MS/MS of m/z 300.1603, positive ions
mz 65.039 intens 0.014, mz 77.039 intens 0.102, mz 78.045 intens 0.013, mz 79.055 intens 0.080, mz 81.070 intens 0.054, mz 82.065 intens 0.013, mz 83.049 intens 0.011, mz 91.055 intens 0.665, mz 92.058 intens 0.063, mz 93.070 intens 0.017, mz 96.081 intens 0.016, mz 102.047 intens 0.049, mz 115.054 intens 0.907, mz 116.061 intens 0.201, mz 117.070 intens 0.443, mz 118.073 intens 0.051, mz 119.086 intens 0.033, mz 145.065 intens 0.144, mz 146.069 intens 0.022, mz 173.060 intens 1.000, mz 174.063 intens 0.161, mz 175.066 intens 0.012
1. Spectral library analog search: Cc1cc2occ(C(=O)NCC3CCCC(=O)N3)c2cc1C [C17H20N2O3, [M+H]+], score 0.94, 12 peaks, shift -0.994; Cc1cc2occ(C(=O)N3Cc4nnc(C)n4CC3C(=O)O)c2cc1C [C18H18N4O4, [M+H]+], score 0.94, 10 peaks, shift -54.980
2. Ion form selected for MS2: [M+H]+
3. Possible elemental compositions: C18H21NO3 (+2.9 ppm), C9H26N5O2PS (-4.9 ppm), C13H22ClN5O (+5.8 ppm); 24 CHNOPSFCl formulas within 10 ppm
4. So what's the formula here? C18H21NO3
5. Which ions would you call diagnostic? 77.039 = phenyl
6. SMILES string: Cc1cc2occ(C(=O)N3CCC4(CCOC4)C3)c2cc1C
7. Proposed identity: 7-(5,6-dimethyl-1-benzofuran-3-carbonyl)-2-oxa-7-azaspiro[4.4]nonane
8. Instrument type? Bruker timsTOF Pro 2
9. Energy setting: 60 eV
10. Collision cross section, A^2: 174.1
